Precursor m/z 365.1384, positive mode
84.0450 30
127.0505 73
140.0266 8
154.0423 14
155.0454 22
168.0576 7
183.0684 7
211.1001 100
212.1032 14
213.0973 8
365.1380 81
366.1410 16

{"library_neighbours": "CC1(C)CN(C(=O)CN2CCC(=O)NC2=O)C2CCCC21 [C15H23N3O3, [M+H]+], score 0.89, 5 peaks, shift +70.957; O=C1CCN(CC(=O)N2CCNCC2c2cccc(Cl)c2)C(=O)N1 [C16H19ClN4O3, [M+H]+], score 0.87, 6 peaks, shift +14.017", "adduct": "[M+H]+", "formula": "C17H21ClN4O3", "precursor_ion": "C17H22ClN4O3+", "fragments": "211.1001 C11H16ClN2+, 127.0505 C5H7N2O2+, 84.0450 C4H6NO+", "name": "1-{2-[4-(2-chlorophenyl)-1,4-diazepan-1-yl]-2-oxoethyl}-1,3-diazinane-2,4-dione", "smiles": "O=C1CCN(CC(=O)N2CCCN(c3ccccc3Cl)CC2)C(=O)N1", "instrument": "Bruker timsTOF Pro 2", "collision_energy": "stepped 20/40/60 eV", "ccs": "178.7"}
